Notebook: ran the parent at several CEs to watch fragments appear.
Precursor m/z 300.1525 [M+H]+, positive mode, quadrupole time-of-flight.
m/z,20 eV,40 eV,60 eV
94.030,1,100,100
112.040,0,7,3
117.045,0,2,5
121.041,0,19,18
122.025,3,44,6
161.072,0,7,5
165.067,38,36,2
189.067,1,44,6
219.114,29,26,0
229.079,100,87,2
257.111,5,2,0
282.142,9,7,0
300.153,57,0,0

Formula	C14H19F2N3O2
Smiles	CCC1CN(C(=O)c2cccc(=O)[nH]2)CCN1CC(F)F
